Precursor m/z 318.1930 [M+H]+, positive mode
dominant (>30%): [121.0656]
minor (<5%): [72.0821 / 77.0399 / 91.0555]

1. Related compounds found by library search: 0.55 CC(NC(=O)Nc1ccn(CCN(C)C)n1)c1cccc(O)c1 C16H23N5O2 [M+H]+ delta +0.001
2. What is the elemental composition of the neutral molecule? C16H23N5O2
3. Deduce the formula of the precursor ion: C16H24N5O2+
4. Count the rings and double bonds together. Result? 8
5. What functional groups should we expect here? methoxy, tertiary amine, urea, benzene ring, pyrazole
6. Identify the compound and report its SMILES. C(CN(C)C)n1ccc(NC(=O)NCc2ccc(OC)cc2)n1
7. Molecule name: 3-{1-[2-(dimethylamino)ethyl]-1H-pyrazol-3-yl}-1-[(4-methoxyphenyl)methyl]urea
8. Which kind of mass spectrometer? Bruker timsTOF Pro 2
9. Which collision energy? 40 eV
10. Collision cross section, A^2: 178.9
